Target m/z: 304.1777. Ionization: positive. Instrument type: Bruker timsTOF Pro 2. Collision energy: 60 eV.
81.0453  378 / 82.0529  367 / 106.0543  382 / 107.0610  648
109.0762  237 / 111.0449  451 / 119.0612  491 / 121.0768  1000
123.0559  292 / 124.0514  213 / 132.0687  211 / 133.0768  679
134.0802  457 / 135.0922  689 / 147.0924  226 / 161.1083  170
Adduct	[M+H]+
Formula	C15H21N5O2
Fragments	135.0922 C8H11N2+, 133.0768 C8H9N2+, 121.0768 C7H9N2+, 119.0612 C7H7N2+, 111.0449 C6H7O2+, 107.0610 C6H7N2+, 106.0543 C6H6N2+, 81.0453 C4H5N2+
Smiles	CCn1ccnc1C1OCCCC1C(=O)Nc1ccn(C)n1
